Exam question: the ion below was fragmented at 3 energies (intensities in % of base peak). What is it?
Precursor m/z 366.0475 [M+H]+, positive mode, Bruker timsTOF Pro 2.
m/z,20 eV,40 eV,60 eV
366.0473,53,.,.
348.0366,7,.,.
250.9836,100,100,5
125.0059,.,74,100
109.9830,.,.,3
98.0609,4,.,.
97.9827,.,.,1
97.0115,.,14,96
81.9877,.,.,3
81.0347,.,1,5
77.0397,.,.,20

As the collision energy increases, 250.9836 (C11H7O3S2+) gives way to 125.0059 (C6H5OS+) as the dominant ion.
FORMULA	C16H15NO5S2
SMILES	c1cccc(S(=O)(=O)c2ccc(C(=O)N3CCC(C(=O)O)C3)s2)c1
NAME	1-[5-(benzenesulfonyl)thiophene-2-carbonyl]pyrrolidine-3-carboxylic acid
